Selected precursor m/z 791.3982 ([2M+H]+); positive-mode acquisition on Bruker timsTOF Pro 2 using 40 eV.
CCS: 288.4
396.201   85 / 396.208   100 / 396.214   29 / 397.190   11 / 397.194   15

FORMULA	C21H25N5O3
PRECURSOR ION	C42H51N10O6+
FRAGMENTS	396.201 C21H26N5O3+
